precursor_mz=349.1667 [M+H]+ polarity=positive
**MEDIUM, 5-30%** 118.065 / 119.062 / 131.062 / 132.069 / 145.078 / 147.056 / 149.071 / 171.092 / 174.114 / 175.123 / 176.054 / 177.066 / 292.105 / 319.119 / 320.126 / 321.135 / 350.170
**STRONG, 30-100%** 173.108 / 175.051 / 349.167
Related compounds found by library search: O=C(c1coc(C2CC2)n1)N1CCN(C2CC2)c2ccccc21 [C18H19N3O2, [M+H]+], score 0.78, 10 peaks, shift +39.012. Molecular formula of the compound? C20H20N4O2. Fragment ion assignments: 175.051 C9H7N2O2+, 173.108 C11H13N2+, 145.078 C9H9N2+. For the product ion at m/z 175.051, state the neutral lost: C11H14N2. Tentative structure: CCc1noc2ncc(C(=O)N3CCN(C4CC4)c4ccccc43)cc12. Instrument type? Bruker timsTOF Pro 2. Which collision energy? 20/40/60 eV combined. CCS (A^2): 184.0.
